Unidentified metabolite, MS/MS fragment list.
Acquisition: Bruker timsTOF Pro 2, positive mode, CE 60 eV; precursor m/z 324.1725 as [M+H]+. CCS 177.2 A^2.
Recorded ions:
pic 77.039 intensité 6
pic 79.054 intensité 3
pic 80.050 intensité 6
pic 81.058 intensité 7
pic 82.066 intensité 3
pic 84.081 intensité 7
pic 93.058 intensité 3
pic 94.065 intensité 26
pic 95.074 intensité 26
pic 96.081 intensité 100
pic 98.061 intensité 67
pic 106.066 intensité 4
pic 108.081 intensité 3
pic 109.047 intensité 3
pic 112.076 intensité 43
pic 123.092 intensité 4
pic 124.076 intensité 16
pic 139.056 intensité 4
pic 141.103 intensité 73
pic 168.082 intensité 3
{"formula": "C16H22FN3O3", "smiles": "NC(=O)C1CCN(CC(=O)NCCOc2cccc(F)c2)CC1", "name": "1-({[2-(3-fluorophenoxy)ethyl]carbamoyl}methyl)piperidine-4-carboxamide"}
